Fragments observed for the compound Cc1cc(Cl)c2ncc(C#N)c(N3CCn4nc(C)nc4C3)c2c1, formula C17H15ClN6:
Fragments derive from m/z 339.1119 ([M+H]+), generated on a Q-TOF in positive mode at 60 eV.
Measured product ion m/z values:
84.057 <410> 110.072 <744> 140.050 <279> 165.045 <150> 167.061 <255> 179.061 <601> 193.065 <174> 194.073 <994> 201.021 <110> 206.072 <999> 207.080 <487> 215.028 <481> 220.089 <412> 227.026 <122> 228.033 <133> 230.050 <381>
Ion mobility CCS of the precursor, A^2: 178.8
